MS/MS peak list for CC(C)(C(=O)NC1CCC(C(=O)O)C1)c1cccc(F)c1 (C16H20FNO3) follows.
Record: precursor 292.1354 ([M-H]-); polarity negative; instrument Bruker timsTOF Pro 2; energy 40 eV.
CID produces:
- > 30 %: 111.0453 / 137.0776 / 154.0509 / 292.1363
- 5–30 %: 82.0292 / 110.0609
- ≤ 5 %: 82.0404
